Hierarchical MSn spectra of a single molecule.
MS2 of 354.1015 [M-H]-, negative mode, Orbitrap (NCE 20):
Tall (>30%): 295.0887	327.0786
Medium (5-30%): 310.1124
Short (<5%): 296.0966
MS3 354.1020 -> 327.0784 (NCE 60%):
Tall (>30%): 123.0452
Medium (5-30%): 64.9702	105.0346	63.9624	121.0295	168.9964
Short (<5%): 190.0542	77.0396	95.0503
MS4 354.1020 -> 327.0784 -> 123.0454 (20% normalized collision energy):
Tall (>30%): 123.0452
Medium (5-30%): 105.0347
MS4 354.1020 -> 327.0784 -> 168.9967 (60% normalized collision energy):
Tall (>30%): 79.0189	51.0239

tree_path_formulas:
C16H20NO6S- -(C2H3)-> C14H17NO6S- -(C7H10NO4S)-> C7H7O2-
C16H20NO6S- -(C2H3)-> C14H17NO6S- -(C7H12NO3)-> C7H5O3S-
formula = C16H21NO6S
smiles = COc1ccc(CC(=O)O)cc1S(=O)(=O)N1CCC2(CCO2)CC1
